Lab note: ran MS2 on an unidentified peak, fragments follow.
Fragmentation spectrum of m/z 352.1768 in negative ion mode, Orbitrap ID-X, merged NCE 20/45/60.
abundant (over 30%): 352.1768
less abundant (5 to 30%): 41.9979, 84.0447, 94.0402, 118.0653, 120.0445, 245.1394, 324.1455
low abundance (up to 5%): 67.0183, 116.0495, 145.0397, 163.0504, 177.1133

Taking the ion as [M-H]-, the neutral mass is 352.1768 + 1.0073 = 353.1841 Da.
Q: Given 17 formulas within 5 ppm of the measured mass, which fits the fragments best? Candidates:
C19H31NOS2 -1.8 ppm, 81%
C19H23N5O2 -3.1 ppm, 100%
C10H25FN9O2P -3.4 ppm, 92%
Chosen: C19H23N5O2. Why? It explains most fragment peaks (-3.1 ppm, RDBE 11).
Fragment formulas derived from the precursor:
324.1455 C17H18N5O2-, loss of ethylene (C2H4)
245.1394 C13H17N4O-, loss of C6H5NO
120.0445 C7H6NO-, loss of C12H16N4O
118.0653 C8H8N-, loss of C11H14N4O2
94.0402 C4H4N3-, loss of C15H18N2O2
84.0447 C4H6NO-, loss of C15H16N4O
41.9979 CNO-, loss of C18H22N4O; cyanate
Taken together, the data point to O=C(NC1CCCN(c2cccnn2)C1)C1CCOC1c1cccnc1 (C19H23N5O2).
